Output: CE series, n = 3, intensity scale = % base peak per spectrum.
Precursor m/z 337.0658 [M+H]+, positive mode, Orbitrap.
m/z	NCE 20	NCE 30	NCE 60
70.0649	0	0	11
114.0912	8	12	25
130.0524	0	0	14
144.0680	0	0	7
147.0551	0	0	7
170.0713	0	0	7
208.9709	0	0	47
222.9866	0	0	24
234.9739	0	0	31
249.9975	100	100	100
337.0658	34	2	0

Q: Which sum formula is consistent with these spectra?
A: C14H17BrN4O
Q: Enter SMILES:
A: Brc1cnc(NCCN2CCOCC2)c2ncccc12
